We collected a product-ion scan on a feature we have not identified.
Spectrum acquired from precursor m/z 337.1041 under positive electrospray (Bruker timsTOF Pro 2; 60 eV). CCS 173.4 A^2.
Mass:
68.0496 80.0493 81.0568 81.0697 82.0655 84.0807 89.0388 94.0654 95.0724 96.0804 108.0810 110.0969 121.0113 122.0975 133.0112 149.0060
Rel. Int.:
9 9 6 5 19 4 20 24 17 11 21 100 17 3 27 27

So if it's [M+H]+, the molecule itself is 337.1041 - 1.0073 = 336.0968 Da.
94 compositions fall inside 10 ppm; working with C16H20N2O2S2 (+0.6 ppm; RDBE 8).
With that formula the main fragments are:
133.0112 C8H5S+, loss of C8H16N2O2S
110.0969 C7H12N+, loss of C9H9NO2S2
108.0810 C7H10N+, loss of C9H11NO2S2
96.0804 C6H10N+, loss of C10H11NO2S2
95.0724 C6H9N+, loss of C10H12NO2S2
94.0654 C6H8N+, loss of C10H13NO2S2
82.0655 C5H8N+, loss of C11H13NO2S2
80.0493 C5H6N+, loss of C11H15NO2S2
68.0496 C4H6N+, loss of C12H15NO2S2
The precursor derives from rac-(3aR,7aR)-2-(1-benzothiophene-3-sulfonyl)-5-methyl-octahydro-1H-pyrrolo[3,4-c]pyridine (C16H20N2O2S2), SMILES CN1CCC2CN(S(=O)(=O)c3csc4ccccc34)CC2C1.
